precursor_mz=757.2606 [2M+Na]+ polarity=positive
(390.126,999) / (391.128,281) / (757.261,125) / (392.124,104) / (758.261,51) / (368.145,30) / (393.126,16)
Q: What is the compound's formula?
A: C20H21N3O2S
Q: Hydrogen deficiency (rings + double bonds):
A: 12
Q: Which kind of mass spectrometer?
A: Bruker timsTOF Pro 2
Q: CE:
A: 20 eV
Q: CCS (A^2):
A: 274.0
